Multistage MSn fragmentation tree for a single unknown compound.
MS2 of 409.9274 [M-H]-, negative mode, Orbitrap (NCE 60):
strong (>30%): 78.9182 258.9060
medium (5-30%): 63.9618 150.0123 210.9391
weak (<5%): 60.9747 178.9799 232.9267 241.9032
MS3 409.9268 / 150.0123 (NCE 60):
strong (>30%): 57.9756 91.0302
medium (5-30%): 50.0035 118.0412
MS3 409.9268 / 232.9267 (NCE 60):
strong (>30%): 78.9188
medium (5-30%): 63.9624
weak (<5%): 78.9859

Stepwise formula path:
C14H9BrN3O3S2-, minus C8H5BrO3S gives C6H4N3S-
C14H9BrN3O3S2-, minus C7H3N3OS gives C7H6BrO2S-
1. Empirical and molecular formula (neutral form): C14H10BrN3O3S2
2. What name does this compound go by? N-(2,1,3-benzothiadiazol-4-yl)-2-[(4-bromophenyl)sulfonyl]acetamide
3. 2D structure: C(C(=O)Nc1cccc2nsnc12)S(=O)(=O)c1ccc(Br)cc1
